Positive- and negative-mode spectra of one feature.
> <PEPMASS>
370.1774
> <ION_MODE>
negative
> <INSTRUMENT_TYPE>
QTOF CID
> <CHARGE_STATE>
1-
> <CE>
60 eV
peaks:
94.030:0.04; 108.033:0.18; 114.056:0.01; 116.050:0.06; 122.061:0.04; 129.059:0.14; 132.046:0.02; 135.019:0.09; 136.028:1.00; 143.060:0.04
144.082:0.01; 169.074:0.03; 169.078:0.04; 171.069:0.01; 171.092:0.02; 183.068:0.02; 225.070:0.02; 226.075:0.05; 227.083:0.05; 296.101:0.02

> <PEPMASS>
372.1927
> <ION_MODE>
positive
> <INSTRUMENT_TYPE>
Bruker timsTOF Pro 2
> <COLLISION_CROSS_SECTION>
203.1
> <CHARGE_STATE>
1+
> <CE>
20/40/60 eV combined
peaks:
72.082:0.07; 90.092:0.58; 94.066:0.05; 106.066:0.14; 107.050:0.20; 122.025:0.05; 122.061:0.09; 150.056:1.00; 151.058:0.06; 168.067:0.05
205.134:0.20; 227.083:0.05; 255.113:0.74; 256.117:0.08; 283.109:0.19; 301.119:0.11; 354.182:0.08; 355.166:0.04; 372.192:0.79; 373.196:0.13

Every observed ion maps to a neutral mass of 371.1847 from 370.1774 as [M-H]-, 371.1854 from 372.1927 as [M+H]+.
1. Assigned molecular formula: C20H25N3O4
2. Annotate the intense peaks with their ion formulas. from the [M+H]+ precursor, 255.113 C15H15N2O2+, 205.134 C12H17N2O+, 150.056 C8H8NO2+, 107.050 C7H7O+, 90.092 C4H12NO+
3. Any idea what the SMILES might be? CCC(CO)NC(=O)Cc1ccc(NC(=O)c2coc(C3CCC3)n2)cc1
